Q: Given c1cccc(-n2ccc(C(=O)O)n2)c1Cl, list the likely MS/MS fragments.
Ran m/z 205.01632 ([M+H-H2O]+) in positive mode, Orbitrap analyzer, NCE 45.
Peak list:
114.03422	13
115.04204	12
139.00615	6
142.05307	100	C9H6N2+
150.01115	7
